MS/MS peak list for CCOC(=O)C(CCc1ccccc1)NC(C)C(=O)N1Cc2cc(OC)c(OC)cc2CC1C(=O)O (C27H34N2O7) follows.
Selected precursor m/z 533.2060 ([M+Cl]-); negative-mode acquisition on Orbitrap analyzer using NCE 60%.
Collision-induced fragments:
up to 5% at m/z 95.037.
5 to 30% at m/z 91.055 [C7H7-], 130.066 [C9H8N-], 161.048, 174.055, 218.082 [C12H12NO3-], 236.093 [C12H14NO4-].
over 30% at m/z 176.071 [C10H10NO2-].
